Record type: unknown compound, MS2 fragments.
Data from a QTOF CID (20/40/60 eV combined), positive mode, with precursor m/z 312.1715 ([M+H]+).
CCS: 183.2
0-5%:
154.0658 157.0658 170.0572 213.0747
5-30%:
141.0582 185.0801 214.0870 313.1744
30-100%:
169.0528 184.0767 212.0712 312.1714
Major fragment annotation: 214.0870 C13H12NO2+, 212.0712 C13H10NO2+, 184.0767 C12H10NO+, 169.0528 C11H7NO+, 154.0658 C11H8N+, 141.0582 C10H7N+
Formula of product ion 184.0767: C12H10NO+
Neutral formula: C18H21N3O2
What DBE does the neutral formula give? 10
Which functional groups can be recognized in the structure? amide; methoxy; primary amine; benzene ring; pyridine; pyrrolidine
Known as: 1-{1-[5-(4-methoxyphenyl)pyridine-3-carbonyl]pyrrolidin-3-yl}methanamine
Molecular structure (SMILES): COc1ccc(-c2cncc(C(=O)N3CCC(CN)C3)c2)cc1
